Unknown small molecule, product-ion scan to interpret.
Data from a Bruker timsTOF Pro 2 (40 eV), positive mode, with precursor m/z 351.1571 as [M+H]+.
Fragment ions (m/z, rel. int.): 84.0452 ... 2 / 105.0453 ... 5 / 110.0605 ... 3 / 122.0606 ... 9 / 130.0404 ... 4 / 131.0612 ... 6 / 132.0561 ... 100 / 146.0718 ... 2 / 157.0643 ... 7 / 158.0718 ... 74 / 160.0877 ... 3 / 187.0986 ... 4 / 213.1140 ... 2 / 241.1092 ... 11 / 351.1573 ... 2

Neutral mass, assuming [M+H]+: 351.1571 - 1.0073 = 350.1498 Da.
Of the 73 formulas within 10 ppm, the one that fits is C18H18N6O2 (+2.0 ppm, RDBE 13).
Here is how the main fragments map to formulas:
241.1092 C13H13N4O+, loss of C5H6N2O
187.0986 C10H11N4+, loss of C8H8N2O2
158.0718 C9H8N3+, loss of C9H11N3O2
132.0561 C7H6N3+, loss of C11H13N3O2
131.0612 C8H7N2+, loss of C10H12N4O2
122.0606 C7H8NO+, loss of C11H11N5O
105.0453 C6H5N2+, loss of C12H14N4O2
Rough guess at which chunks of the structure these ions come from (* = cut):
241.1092 *C1CC(=O)N(C2CN(c3ccncc3C#N)C2)C1
187.0986 *CN(*)C1CN(c2ccncc2C#N)C1
158.0718 *C1CN(c2ccncc2C#N)C1
131.0612 *c1cnccc1N1CC(*)C1
Everything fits 4-{3-[4-(3-cyclopropyl-1,2,4-oxadiazol-5-yl)-2-oxopyrrolidin-1-yl]azetidin-1-yl}pyridine-3-carbonitrile, C18H18N6O2, SMILES N#Cc1cnccc1N1CC(N2CC(c3nc(C4CC4)no3)CC2=O)C1.
